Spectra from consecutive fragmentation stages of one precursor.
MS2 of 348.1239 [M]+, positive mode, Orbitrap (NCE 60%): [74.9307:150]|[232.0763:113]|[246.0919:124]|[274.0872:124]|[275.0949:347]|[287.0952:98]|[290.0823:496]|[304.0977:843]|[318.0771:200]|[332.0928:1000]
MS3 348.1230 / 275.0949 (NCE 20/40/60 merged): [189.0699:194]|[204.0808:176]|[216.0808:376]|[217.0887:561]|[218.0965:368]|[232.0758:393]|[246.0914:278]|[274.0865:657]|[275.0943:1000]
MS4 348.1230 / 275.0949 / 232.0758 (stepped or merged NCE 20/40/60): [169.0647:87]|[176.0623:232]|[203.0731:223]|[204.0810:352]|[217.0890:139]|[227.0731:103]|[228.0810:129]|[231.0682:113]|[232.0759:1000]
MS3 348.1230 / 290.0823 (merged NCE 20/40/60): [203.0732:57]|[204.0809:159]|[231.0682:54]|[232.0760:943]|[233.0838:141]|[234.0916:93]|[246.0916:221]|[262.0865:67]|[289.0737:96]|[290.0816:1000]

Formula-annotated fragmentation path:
C21H18NO4+, minus C3H5O2 gives C18H13NO2+, minus C2H3O gives C16H10NO+
C21H18NO4+, minus C3H6O gives C18H12NO3+
1. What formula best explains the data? C21H18NO4+
2. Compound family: Benzoquinolines
3. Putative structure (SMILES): COc1cc2c[n+](C)c3c4cc5c(cc4ccc3c2cc1OC)OCO5
4. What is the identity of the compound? Nitidine
5. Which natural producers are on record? Zanthoxylum nitidum, Toddalia asiatica, Zanthoxylum usambarense, Zanthoxylum rubescens and 11 more
